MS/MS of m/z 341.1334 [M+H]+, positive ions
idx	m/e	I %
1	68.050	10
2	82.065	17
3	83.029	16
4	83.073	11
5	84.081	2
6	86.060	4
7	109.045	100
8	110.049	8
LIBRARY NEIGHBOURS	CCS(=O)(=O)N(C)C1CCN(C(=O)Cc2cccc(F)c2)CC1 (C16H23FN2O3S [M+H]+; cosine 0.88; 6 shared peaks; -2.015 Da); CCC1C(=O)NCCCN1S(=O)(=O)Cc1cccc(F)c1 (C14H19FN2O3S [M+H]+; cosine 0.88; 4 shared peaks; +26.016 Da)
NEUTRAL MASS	340.1257
FORMULA	C16H21FN2O3S
DIAGNOSTIC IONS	109.045 = fluorobenzyl; 84.081 = tetrahydropyridinium (piperidine type)
SMILES	Cc1c(F)cccc1S(=O)(=O)N1CCCC(N2CCCC2=O)C1
INSTRUMENT	Bruker timsTOF Pro 2
COLLISION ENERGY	60 eV
CCS	170.4
